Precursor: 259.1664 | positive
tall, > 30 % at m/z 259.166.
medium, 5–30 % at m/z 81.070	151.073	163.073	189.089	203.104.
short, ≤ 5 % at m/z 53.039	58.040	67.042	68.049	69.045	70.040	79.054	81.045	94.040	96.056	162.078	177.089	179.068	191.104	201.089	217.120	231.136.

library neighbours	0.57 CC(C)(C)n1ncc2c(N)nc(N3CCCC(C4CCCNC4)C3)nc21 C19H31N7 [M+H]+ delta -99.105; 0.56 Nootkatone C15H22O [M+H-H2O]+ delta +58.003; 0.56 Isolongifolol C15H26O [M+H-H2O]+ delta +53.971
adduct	[M+H]+
formula	C13H18N6
precursor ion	C13H19N6+
fragments	203.104 C9H11N6+; 189.089 C8H9N6+; 163.073 C6H7N6+; 81.070 C6H9+; 79.054 C6H7+
rdbe	8
smiles	CCn1c(-c2ccn[nH]2)nnc1N1CC2CCC2C1
instrument	Orbitrap ID-X
collision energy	NCE 20/45/60 merged
